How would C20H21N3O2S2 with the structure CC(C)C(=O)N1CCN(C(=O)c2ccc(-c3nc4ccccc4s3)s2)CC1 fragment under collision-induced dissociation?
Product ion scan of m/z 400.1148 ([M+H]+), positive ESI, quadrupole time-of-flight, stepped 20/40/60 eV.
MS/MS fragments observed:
172.0222 5
215.9946 34 C11H6NS2+
243.9895 100 C12H6NOS2+
330.0738 22 C16H16N3OS2+
400.1157 17 C20H22N3O2S2+
